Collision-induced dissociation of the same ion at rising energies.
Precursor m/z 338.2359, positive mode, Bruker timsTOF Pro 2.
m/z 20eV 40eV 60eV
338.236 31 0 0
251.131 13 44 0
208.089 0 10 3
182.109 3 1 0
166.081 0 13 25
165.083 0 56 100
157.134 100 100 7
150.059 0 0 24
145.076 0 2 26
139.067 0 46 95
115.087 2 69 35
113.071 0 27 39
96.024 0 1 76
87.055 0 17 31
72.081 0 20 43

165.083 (C9H10FN2+) becomes the base peak at high energy, while 157.134 (C8H17N2O+) holds that role at low energy.
1. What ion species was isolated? [M+H]+
2. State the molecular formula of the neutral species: C17H28FN5O
3. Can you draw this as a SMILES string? c1(N2CCN(C(=O)NCCN(CC)C(C)C)CC2)ncccc1F
